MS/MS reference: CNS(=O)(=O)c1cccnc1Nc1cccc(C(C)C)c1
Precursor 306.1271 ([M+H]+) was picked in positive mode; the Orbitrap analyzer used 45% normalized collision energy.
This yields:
large:
169.0756 [C11H9N2+],233.0374 [C11H9N2O2S+]
medium:
184.0627,185.0705,187.0320 [C10H7N2S+],195.0912 [C13H11N2+],196.0991 [C13H12N2+],211.0862,211.1225 [C14H15N2+],215.0270 [C11H7N2OS+],226.1097,227.1175,275.0845 [C14H15N2O2S+]
small:
43.0540 [C3H7+],168.0679 [C11H8N2+],258.0815 [C14H14N2OS+]
